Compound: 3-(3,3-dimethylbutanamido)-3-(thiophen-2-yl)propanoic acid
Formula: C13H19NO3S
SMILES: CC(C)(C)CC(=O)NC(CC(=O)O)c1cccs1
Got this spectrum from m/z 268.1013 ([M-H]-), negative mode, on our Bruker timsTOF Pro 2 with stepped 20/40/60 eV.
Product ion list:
109.0124|6 [C6H5S-];114.0931|100 [C6H12NO-];170.0283|32 [C7H8NO2S-];190.1247|3;224.1117|5 [C12H18NOS-];268.1021|64 [C13H18NO3S-]
